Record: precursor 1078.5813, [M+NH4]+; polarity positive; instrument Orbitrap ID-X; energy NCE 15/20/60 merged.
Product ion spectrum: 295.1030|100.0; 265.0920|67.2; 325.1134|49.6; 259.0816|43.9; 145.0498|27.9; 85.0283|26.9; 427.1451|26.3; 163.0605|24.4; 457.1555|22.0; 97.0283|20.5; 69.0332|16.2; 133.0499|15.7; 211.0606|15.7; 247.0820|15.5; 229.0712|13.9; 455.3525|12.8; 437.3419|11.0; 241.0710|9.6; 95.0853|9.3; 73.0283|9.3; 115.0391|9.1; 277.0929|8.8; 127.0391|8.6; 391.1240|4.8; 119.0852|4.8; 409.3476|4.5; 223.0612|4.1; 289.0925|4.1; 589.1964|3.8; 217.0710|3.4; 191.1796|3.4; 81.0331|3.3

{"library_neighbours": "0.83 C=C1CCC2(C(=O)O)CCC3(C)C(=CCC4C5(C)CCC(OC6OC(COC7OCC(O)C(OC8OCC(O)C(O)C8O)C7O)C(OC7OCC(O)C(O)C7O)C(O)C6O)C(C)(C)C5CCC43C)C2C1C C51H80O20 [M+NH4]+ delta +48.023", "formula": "C52H84O22", "fragments": "325.1134 C12H21O10+, 295.1030 C11H19O9+, 265.0920 C10H17O8+, 259.0816 C11H15O7+, 145.0498 C6H9O4+", "rdbe": "11", "np_class": "Terpenoids > Triterpenoids", "groups": "carboxylic acid, alcohol, glycoside", "smiles": "CC1(C)CCC2(C(=O)O)C(O)CC3(C)C(=CCC4C5(C)CCC(OC6OC(COC7OCC(O)C(O)C7OC7OCC(O)C(O)C7O)C(O)C(O)C6OC6OC(CO)C(O)C(O)C6O)C(C)(C)C5CCC43C)C2C1"}
